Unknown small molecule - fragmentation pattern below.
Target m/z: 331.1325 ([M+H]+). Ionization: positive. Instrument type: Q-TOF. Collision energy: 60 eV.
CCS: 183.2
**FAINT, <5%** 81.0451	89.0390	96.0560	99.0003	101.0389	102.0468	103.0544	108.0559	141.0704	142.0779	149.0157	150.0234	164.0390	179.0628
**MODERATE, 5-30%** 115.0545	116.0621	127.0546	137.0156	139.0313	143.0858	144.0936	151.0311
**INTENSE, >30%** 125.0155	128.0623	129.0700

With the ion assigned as [M+H]+, the free molecule has mass 331.1325 - 1.0073 = 330.1252.
Mass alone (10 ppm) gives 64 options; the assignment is C17H19ClN4O, error +1.5 ppm, RDBE 10.
Candidate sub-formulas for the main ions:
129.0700 C10H9+, loss of C7H11ClN4O
128.0623 C10H8+, loss of C7H12ClN4O
125.0155 C7H6Cl+, loss of C10H14N4O; chlorobenzyl
116.0621 C9H8+, loss of C8H12ClN4O
115.0545 C9H7+, loss of C8H13ClN4O
Record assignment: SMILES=c1cnc(CNC(=O)C2(c3cccc(Cl)c3)CC(C)C2)nc1N; formula=C17H19ClN4O
